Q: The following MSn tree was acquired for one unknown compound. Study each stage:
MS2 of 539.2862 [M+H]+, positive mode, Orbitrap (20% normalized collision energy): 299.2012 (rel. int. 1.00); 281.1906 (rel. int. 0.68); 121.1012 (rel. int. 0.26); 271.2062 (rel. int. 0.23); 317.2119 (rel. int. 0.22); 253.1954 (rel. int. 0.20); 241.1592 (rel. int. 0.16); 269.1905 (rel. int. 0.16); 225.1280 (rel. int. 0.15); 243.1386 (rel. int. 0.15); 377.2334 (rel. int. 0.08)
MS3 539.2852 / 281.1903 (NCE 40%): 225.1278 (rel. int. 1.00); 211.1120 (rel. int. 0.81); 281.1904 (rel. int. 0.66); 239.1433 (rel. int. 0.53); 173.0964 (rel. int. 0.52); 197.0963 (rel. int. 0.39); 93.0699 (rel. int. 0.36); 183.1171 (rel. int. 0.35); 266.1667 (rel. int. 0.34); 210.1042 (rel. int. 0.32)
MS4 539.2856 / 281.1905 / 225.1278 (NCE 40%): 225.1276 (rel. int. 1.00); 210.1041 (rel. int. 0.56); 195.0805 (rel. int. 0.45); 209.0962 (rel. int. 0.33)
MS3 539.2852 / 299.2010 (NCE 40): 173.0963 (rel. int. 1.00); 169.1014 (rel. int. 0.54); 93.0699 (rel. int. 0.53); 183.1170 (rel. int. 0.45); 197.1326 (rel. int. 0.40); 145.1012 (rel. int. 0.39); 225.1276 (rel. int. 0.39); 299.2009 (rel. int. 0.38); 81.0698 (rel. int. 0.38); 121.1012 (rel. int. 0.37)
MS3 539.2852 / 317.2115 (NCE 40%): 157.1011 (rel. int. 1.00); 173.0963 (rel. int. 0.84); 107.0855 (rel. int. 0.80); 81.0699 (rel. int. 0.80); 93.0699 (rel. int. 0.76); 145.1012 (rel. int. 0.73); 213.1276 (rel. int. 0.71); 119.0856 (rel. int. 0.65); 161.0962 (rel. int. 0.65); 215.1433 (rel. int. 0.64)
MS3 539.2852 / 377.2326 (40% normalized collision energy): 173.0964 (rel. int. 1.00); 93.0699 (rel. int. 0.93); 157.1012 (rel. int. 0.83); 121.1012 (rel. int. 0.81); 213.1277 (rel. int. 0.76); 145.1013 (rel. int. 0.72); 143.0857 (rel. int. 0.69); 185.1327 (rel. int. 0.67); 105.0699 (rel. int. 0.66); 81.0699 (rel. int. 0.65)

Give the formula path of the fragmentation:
C28H43O10+, minus C8H18O9 gives C20H25O+, minus C4H8 gives C16H17O+
C28H43O10+, minus C8H16O8 gives C20H27O2+
C28H43O10+, minus C8H14O7 gives C20H29O3+
C28H43O10+, minus C6H10O5 gives C22H33O5+
1. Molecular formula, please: C28H42O10
2. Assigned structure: O(CC1=CC2C(O)C(C)CC2(OC(C)=O)C(=O)C(C)=CC2C(CC1)C2(C)C)C1OC(CO)C(O)C(O)C1O
